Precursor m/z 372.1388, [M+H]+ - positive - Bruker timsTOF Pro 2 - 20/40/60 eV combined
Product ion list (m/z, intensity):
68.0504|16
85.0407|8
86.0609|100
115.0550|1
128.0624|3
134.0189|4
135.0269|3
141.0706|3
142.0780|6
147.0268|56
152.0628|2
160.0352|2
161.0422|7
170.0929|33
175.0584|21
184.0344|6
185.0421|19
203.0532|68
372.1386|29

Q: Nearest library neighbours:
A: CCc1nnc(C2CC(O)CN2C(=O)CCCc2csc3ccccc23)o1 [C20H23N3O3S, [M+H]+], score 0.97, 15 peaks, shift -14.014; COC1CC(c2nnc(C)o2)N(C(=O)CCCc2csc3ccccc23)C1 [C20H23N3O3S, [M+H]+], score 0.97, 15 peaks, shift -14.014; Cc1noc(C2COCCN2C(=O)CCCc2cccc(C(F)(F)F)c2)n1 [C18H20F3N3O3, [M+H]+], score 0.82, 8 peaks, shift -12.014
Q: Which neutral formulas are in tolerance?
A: C13H27Cl2N5OS (+0.5 ppm), C19H21N3O3S (+3.1 ppm), C12H18FN9O2S (+7.3 ppm), C11H19F6N3O4 (+9.6 ppm); 93 CHNOPSFCl formulas within 10 ppm
Q: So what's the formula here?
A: C19H21N3O3S
Q: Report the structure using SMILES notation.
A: Cc1nnc(C2CC(O)CN2C(=O)CCCc2csc3ccccc23)o1
